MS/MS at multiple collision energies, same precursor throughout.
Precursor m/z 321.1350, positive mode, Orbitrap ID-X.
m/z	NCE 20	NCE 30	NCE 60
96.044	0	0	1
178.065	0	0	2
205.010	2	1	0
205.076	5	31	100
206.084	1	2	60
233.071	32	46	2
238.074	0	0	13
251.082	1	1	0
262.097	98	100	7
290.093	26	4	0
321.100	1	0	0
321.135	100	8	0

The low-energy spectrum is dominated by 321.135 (C18H17N4O2+), the high-energy spectrum by 205.076 (C14H9N2+).
ADDUCT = [M+H]+
FORMULA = C18H16N4O2
SMILES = CNC(=O)CNC(=O)c1cc(-c2ccccn2)nc2ccccc12
